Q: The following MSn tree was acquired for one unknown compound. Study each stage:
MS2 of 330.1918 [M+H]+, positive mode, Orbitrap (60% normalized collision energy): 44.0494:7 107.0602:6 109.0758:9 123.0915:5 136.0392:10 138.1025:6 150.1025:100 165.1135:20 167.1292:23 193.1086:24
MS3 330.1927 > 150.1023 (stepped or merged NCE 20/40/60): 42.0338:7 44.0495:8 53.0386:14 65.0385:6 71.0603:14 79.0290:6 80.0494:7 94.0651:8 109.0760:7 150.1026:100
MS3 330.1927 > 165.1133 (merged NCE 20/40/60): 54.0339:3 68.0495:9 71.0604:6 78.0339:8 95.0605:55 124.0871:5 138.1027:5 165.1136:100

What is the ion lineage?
C17H24N5O2+ -(C9H12N2O2)-> C8H12N3+
C17H24N5O2+ -(C9H11NO2)-> C8H13N4+
Elemental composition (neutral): C17H23N5O2
SMILES: CCOc1ccccc1NC(=O)NCc1cc(C)nc(N(C)C)n1
